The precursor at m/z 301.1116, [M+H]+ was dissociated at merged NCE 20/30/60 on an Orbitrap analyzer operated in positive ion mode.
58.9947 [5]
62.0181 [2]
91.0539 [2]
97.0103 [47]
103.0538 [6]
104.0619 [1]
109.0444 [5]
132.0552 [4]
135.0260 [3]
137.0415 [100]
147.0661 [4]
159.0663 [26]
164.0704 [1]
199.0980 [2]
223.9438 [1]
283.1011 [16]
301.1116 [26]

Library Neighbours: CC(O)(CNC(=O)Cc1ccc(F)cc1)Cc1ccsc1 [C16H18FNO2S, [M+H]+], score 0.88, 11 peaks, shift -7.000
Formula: C15H16N4OS
Precursor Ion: C15H17N4OS+
Fragments: 159.0663 C8H7N4+, 137.0415 C8H9S+, 97.0103 C5H5S+
Rdbe: 10
Smiles: CC(O)(CNc1ncnc2cnccc12)Cc1ccsc1
